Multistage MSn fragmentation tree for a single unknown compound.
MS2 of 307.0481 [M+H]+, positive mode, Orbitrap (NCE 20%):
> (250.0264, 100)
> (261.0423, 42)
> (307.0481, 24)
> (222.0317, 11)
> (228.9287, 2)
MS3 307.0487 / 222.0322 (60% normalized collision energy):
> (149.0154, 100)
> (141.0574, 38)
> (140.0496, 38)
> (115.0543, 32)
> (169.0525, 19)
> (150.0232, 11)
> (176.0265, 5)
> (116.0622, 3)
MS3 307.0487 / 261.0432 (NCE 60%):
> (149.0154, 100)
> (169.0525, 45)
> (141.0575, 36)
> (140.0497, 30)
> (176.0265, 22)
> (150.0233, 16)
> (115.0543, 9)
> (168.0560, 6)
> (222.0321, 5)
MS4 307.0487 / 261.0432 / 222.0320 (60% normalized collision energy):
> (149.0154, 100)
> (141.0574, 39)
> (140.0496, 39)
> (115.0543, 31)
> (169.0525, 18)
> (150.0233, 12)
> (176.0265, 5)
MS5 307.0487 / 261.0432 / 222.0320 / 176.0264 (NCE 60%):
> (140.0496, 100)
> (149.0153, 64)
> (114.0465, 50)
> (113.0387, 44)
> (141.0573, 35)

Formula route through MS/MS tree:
C14H12ClN2O4+, minus CH2O2 gives C13H10ClN2O2+, minus C2HN gives C11H9ClNO2+, minus CH2O2 gives C10H7ClN+
1. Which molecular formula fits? C14H11ClN2O4
2. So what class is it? Carboxylic acids and derivatives / Amino acids, peptides, and analogues
3. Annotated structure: O=C(O)CNC(=O)c1ncc(-c2cccc(Cl)c2)cc1O
4. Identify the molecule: Vadadustat
